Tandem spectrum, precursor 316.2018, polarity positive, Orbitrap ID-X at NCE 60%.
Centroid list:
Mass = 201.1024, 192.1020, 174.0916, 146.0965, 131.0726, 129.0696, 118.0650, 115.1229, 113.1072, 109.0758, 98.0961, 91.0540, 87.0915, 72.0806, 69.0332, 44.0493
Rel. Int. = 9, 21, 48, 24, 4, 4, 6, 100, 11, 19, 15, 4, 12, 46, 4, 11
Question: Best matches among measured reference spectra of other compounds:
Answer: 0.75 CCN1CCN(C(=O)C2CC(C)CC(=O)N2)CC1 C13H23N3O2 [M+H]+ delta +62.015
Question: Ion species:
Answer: [M+H]+
Question: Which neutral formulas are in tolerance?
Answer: C18H25N3O2 (-0.5 ppm), C8H23F2N9O2 (+0.8 ppm), C9H27FN7O2P (-0.8 ppm), C11H22FN9O (+4.4 ppm); 11 CHNOPSFCl formulas within 5 ppm
Question: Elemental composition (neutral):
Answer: C18H25N3O2
Question: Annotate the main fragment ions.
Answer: 174.0916 C11H12NO+; 115.1229 C6H15N2+; 72.0806 C4H10N+
Question: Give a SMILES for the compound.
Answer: CCN1CCN(C(=O)Cc2cccc(N3CCCC3=O)c2)CC1
